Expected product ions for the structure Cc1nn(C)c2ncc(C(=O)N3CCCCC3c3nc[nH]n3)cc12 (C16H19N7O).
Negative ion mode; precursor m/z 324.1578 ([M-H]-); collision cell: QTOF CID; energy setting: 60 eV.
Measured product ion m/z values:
data:
  79.031: 23  # C4H3N2-
  81.033: 759  # C5H5O-
  82.041: 74  # C3H4N3-
  91.029: 54  # C5H3N2-
  92.051: 28  # C6H6N-
  94.040: 49  # C4H4N3-
  105.033: 38
  107.048: 471
  108.056: 51  # C5H6N3-
  118.040: 908  # C6H4N3-
  119.048: 27
  120.056: 72  # C6H6N3-
  122.071: 109  # C6H8N3-
  131.049: 56
  132.056: 228  # C7H6N3-
  134.072: 1000  # C7H8N3-
  146.072: 343  # C8H8N3-
  177.078: 59  # C8H9N4O-
  213.075: 22
